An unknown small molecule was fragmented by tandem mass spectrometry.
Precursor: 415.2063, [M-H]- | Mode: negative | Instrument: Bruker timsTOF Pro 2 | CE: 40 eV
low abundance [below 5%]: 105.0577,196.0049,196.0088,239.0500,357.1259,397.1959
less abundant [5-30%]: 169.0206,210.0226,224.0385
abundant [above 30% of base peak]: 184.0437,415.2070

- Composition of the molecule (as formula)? C23H32N2O3S
- Which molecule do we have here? N-(5-methanesulfonyl-2-methylphenyl)-2-({2-methyl-1-[4-(propan-2-yl)phenyl]propyl}amino)acetamide
- Canonical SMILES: CC(C)C(NCC(=O)Nc1cc(S(C)(=O)=O)ccc1C)c1ccc(C(C)C)cc1
